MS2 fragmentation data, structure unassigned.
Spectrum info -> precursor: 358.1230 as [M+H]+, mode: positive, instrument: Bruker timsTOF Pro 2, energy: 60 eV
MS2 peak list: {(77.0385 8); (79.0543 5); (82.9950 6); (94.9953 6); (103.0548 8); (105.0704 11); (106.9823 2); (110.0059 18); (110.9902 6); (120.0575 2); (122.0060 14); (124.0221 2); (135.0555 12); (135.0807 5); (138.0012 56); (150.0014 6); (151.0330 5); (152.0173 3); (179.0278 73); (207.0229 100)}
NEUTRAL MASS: 357.1147
PRECURSOR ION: C18H20N3O3S+
FRAGMENTS: 179.0278 C8H7N2OS+, 151.0330 C7H7N2S+, 150.0014 C7H4NOS+, 135.0807 C9H11O+, 105.0704 C8H9+, 103.0548 C8H7+, 79.0543 C6H7+, 77.0385 C6H5+
FORMULA: C18H19N3O3S
GROUPS: amide; methoxy; benzene ring; thiophene; pyrimidine
SMILES: COc1ccccc1CCNC(=O)c1sc2ncn(C)c(=O)c2c1C
NAME: N-[2-(2-methoxyphenyl)ethyl]-3,5-dimethyl-4-oxo-3H,4H-thieno[2,3-d]pyrimidine-6-carboxamide
